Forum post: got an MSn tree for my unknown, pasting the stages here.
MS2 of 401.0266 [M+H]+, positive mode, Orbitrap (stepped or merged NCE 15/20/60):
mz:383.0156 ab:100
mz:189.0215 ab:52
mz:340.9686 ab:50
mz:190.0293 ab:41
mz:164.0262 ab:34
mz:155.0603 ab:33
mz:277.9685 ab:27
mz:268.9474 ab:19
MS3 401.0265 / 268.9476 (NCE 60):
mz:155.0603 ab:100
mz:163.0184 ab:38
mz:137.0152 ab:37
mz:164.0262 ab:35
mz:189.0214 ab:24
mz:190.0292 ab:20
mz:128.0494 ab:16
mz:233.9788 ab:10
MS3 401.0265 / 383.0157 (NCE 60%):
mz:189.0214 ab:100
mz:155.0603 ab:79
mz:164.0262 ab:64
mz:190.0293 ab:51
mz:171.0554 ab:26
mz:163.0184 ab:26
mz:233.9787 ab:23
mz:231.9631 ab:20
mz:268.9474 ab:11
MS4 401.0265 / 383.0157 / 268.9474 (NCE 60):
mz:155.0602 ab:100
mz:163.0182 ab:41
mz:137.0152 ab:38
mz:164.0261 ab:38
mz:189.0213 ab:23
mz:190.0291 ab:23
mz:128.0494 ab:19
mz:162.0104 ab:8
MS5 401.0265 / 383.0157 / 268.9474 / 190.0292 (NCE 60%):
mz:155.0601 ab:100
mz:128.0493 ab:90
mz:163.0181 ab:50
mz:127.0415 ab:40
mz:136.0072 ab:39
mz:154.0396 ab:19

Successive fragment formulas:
C16H19BrClN2O3+, minus C6H12O3 gives C10H7BrClN2+
C16H19BrClN2O3+, minus H2O gives C16H17BrClN2O2+, minus C6H10O2 gives C10H7BrClN2+
Formula	C16H18BrClN2O3
Smiles	CCOC(=O)c1nc(Br)n(C(C)C)c1C(O)c1ccc(Cl)cc1
